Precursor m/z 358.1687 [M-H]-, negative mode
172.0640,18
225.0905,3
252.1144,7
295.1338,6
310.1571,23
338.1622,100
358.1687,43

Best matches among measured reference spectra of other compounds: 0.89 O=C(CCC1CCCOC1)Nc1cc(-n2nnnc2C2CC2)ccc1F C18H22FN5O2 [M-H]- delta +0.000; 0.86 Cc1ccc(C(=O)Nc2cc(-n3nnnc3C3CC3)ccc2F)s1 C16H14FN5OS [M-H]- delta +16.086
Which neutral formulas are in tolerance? C18H22FN5O2 (+0.6 ppm), C21H29NS2 (+5.1 ppm), C13H25N7O3S (+5.6 ppm), C13H28F2N3O4P (-7.2 ppm); 50 CHNOPSFCl formulas within 10 ppm
What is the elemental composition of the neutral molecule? C18H22FN5O2
Which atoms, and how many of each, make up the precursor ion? C18H21FN5O2-
Main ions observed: 338.1622 C18H20N5O2-
Which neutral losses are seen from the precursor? FH (hydrogen fluoride) to 338.1622
Output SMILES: CC(C(=O)Nc1cc(-n2nnnc2C2CC2)ccc1F)C1CCOCC1
Which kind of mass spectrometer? Bruker timsTOF Pro 2
Collision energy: 20 eV
CCS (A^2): 188.4
